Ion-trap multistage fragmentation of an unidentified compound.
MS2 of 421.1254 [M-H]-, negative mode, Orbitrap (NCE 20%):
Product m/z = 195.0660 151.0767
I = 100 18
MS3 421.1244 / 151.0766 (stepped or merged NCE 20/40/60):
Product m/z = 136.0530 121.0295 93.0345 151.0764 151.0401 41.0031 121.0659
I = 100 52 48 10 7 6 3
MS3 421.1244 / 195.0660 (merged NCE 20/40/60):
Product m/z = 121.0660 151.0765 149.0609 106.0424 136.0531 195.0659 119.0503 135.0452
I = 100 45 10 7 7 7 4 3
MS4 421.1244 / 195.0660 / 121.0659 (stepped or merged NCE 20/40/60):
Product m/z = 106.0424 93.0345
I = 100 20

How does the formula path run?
C19H21N2O9-, minus C10H10N2O7 gives C9H11O2-
C19H21N2O9-, minus C9H10N2O5 gives C10H11O4-, minus C2H2O3 gives C8H9O-
FORMULA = C19H22N2O9
CLASS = Nucleosides, nucleotides, and analogues > Pyrimidine nucleosides
SMILES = COc1cc(C)c(C(=O)OC2C(O)C(CO)OC2n2ccc(=O)[nH]c2=O)c(OC)c1
NAME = kipukasin E
REPORTED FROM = Aspergillus versicolor
